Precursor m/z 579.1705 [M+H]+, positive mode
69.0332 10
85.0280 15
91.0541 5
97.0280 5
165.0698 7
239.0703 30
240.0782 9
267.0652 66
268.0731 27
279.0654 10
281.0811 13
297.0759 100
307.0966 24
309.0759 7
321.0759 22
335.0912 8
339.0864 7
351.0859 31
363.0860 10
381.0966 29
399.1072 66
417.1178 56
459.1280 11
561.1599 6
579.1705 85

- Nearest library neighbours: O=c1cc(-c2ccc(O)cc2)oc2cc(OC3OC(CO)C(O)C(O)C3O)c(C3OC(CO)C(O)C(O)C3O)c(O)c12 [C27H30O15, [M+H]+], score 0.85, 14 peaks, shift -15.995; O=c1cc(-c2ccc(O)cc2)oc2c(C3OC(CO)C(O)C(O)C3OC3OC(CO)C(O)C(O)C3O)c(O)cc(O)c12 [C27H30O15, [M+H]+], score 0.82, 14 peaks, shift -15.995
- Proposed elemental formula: C27H30O14
- Exercise: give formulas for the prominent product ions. 417.1178 C21H21O9+, 399.1072 C21H19O8+, 381.0966 C21H17O7+, 351.0859 C20H15O6+, 297.0759 C17H13O5+, 268.0731 C16H12O4+, 267.0652 C16H11O4+, 239.0703 C15H11O3+
- What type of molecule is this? Isoflavonoids
- Output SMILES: O=c1c(-c2ccc(OC3OC(CO)C(O)C(O)C3O)cc2)coc2c(C3OC(CO)C(O)C(O)C3O)c(O)ccc12
- Which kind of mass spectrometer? Orbitrap ID-X, MSn scans merged into one pseudo-MS2
- Collision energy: stepped or merged NCE 20/30/40/60
